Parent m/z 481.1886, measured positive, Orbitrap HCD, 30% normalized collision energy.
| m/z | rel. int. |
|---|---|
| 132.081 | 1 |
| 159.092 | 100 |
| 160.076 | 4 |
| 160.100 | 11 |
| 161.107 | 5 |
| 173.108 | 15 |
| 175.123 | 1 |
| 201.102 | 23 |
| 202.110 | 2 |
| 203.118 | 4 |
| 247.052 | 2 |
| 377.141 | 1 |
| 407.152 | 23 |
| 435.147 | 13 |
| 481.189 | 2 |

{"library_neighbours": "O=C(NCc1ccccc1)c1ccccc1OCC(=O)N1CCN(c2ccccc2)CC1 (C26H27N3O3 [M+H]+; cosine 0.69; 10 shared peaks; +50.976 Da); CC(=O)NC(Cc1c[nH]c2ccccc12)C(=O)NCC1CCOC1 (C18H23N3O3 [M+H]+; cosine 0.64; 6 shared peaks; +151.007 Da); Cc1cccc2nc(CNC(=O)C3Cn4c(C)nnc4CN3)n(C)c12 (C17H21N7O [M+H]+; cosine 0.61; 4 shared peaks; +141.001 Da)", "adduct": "[M+H]+", "formula": "C25H25FN4O5", "fragments": "435.147 C23H20FN4O4+, 407.152 C22H20FN4O3+, 201.102 C12H13N2O+, 173.108 C11H13N2+, 159.092 C10H11N2+", "neutral_losses": "C2H6O (ethanol) to 435.147", "smiles": "CCOC(=O)c1nn(-c2ccc(F)cc2)c(=O)cc1OCC(=O)N1CCN(c2ccccc2)CC1"}
